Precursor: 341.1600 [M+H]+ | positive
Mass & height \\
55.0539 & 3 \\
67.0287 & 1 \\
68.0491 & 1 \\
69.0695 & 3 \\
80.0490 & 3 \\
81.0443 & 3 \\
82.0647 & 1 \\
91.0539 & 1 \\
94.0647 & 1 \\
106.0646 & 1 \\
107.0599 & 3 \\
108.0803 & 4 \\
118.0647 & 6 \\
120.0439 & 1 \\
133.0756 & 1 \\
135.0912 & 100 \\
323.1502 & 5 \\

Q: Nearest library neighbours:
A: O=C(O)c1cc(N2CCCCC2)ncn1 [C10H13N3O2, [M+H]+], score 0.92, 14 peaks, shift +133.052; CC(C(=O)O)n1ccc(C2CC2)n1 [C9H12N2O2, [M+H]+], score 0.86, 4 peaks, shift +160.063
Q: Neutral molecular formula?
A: C18H20N4O3
Q: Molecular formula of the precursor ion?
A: C18H21N4O3+
Q: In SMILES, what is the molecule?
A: COC(=O)c1ccc(NC(=O)c2cc(N3CCCCC3)ncn2)cc1
Q: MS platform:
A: Orbitrap ID-X
Q: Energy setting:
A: NCE 60
